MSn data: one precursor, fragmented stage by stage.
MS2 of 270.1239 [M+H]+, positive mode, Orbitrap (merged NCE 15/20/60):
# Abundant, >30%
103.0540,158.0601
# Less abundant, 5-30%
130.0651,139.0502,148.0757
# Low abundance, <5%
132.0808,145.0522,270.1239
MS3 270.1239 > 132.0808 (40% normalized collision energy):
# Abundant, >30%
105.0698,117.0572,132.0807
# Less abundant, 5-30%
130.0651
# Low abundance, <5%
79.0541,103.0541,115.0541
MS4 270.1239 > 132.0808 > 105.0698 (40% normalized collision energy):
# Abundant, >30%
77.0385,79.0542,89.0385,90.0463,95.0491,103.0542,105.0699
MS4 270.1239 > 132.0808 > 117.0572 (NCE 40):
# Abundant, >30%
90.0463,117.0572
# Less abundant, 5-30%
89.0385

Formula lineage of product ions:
C15H16N3O2+ -(C6H6N2O2)-> C9H10N+ -(CHN)-> C8H9+
C15H16N3O2+ -(C6H6N2O2)-> C9H10N+ -(CH3)-> C8H7N+
- Neutral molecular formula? C15H15N3O2
- Report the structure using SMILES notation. c1c(C)ccc2[nH]c(C(=O)NCc3cc(C)on3)cc12
